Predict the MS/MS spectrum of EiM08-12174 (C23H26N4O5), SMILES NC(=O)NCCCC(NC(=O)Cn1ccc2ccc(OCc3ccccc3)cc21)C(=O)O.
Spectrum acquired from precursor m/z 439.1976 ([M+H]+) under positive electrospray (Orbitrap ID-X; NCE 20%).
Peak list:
91.0537 24 [C7H7+]
116.0699 16
203.0422 7
236.1066 54 [C16H14NO+]
348.1417 9 [C16H20N4O5+]
376.1652 9 [C22H22N3O3+]
378.1830 9 [C22H24N3O3+]
422.1714 100 [C23H24N3O5+]
